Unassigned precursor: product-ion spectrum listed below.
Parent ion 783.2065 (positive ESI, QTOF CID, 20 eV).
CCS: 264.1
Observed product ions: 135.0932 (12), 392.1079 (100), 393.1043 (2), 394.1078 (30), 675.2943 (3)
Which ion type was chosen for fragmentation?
[2M+H]+
Molecular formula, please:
C18H16ClF2N5O
Translate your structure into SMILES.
Cn1ncc2c1CCCC2Nc1cnn(-c2ccc(F)cc2F)c(=O)c1Cl
